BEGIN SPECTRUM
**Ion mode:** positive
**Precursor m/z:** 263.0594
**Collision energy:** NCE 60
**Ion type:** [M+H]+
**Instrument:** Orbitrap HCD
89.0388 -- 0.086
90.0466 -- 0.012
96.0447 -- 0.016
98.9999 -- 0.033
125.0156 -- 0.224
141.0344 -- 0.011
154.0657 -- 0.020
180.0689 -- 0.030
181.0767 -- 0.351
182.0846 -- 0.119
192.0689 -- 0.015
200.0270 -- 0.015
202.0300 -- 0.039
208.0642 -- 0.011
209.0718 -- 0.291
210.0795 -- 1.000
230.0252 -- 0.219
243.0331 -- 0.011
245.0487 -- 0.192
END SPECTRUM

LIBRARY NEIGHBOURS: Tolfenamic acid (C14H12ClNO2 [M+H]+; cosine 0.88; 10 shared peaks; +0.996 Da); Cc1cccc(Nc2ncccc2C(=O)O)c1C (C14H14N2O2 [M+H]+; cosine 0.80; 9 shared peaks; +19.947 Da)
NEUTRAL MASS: 262.0509
FORMULA: C13H11ClN2O2
PRECURSOR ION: C13H12ClN2O2+
DIAGNOSTIC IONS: 125.0156 = chlorobenzyl
RDBE: 9
CLASS: Pyridines and derivatives / Pyridinecarboxylic acids and derivatives
GROUPS: carboxylic acid, aniline nitrogen, benzene ring, pyridine, aryl chloride
SMILES: Cc1c(Cl)cccc1Nc1ncccc1C(=O)O
NAME: Clonixin
